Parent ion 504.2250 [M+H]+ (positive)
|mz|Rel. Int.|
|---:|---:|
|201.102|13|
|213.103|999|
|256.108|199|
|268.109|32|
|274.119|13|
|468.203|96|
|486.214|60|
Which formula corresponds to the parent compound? C27H29N5O5
Peak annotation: 486.214 C27H28N5O4+, 468.203 C27H26N5O3+, 268.109 C15H14N3O2+, 256.108 C14H14N3O2+, 213.103 C13H13N2O+
Class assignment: Organoheterocyclic compounds > Diazanaphthalenes > Benzodiazines
Origin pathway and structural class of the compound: Alkaloids > Anthranilic acid alkaloids
Name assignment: Scequinadoline I
Any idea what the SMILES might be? CC(C)C1(O)NC(=O)C(CC2(O)c3ccccc3N3C(=O)C(C)(C)NC32)n2c1nc1ccccc1c2=O
Which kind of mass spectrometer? Orbitrap ID-X
Which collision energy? NCE 20
